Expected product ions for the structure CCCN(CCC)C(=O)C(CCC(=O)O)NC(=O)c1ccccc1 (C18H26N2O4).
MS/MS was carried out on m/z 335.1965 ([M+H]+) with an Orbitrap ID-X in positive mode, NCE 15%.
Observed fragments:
102.127(100%) C6H16N+
234.077(33%) C12H12NO4+
206.081(15%) C11H12NO3+
84.044(12%) C4H6NO+
105.034(2%) C7H5O+
